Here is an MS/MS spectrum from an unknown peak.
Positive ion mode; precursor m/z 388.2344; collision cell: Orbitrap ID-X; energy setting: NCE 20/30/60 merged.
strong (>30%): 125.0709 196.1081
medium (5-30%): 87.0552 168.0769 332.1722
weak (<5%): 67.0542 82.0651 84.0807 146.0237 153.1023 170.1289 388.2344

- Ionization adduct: [M+H]+
- Formula: C20H29N5O3
- Predicted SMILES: CC(C)(C)NC(=O)c1cccc(NC(=O)N2CCC(N3CCNC3=O)CC2)c1
